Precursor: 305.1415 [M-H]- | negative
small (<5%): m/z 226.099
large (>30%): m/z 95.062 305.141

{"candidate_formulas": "C12H23ClF4N2 (+0.6 ppm), C15H19FN4O2 (-1.4 ppm), C18H18N4O (+2.3 ppm), C10H22N6O3S (+4.5 ppm), C15H28ClO2P (-9.0 ppm); 28 CHNOPSFCl formulas within 10 ppm", "formula": "C18H18N4O", "fragments": "95.062 C5H7N2-", "smiles": "c1(C)cc(C)n(Cc2ccc(NC(=O)c3ccncc3)cc2)n1", "instrument": "Bruker timsTOF Pro 2", "collision_energy": "stepped 20/40/60 eV", "ccs": "182.9"}
